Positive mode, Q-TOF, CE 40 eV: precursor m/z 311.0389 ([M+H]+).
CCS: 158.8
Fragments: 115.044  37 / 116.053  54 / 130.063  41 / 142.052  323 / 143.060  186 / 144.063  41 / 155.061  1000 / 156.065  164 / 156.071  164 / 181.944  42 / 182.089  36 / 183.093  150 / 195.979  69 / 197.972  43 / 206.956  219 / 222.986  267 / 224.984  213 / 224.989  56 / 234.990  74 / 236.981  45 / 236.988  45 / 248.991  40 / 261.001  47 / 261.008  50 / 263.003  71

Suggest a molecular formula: C13H15BrN2O2
What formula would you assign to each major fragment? 222.986 C9H8BrN2+, 155.061 C10H7N2+, 142.052 C9H6N2+
Putative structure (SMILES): COC1CC(CO)N(c2ccc(C#N)cc2Br)C1
